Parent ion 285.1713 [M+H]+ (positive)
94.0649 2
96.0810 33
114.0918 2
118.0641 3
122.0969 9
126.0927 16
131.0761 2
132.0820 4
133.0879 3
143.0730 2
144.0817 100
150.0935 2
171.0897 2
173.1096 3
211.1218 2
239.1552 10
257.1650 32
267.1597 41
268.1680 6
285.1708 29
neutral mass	284.1637
candidate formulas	C8H22ClFN8 (+0.1 ppm), C16H20N4O (+1.1 ppm), C16H28S2 (+2.7 ppm), C13H26F2O2S (+6.6 ppm), C12H26ClFN2O2 (-9.4 ppm); 17 CHNOPSFCl formulas within 10 ppm
formula	C16H20N4O
smiles	Cc1ccccc1-n1cc(CN2CC(O)C3(CC3)C2)nn1
name	5-{[1-(2-methylphenyl)-1H-1,2,3-triazol-4-yl]methyl}-5-azaspiro[2.4]heptan-7-ol
instrument	Bruker timsTOF Pro 2
collision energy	20 eV
ccs	174.5
